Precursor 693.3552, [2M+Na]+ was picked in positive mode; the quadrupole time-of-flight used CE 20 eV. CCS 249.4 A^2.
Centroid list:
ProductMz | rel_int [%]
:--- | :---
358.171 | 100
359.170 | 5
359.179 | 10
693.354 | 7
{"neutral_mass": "335.1821", "formula": "C15H24F3N3O2", "fragments": "358.171 C15H24F3N3NaO2+"}
